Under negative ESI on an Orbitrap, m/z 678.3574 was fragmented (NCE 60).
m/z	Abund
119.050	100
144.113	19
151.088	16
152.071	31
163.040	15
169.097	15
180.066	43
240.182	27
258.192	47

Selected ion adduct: [M-H]-. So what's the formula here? C30H49N9O9. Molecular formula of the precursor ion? C30H48N9O9-. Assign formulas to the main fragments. 180.066 C9H10NO3-, 152.071 C8H10NO2-, 119.050 C8H7O-. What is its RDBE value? 11. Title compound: Thymopentin. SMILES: CC(C)C(NC(=O)C(CC(=O)O)NC(=O)C(CCCCN)NC(=O)C(N)CCCN=C(N)N)C(=O)NC(Cc1ccc(O)cc1)C(=O)O.
